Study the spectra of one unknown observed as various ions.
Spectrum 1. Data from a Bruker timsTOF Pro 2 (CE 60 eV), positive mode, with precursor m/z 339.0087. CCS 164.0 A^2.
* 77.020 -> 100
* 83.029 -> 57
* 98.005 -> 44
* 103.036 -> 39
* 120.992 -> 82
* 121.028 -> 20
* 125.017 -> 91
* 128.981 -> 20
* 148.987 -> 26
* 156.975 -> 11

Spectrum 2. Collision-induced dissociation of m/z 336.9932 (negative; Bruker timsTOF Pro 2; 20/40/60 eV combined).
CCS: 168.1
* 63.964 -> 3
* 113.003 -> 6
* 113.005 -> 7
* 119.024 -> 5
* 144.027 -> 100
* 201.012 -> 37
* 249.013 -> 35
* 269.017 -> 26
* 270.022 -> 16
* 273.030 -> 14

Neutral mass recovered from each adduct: 338.0014 from 339.0087 as [M+H]+, 338.0005 from 336.9932 as [M-H]-.
- What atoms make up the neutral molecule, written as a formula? C11H9F3N2O3S2
- Which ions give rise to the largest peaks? from the [M+H]+ precursor, 148.987 C5H3F2OS+; 125.017 C5H5N2S+; 103.036 C5H5F2+; 77.020 C3H3F2+
- Report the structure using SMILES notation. O=S1(=O)CC(c2nc(-c3ccsc3)no2)C(C(F)(F)F)C1
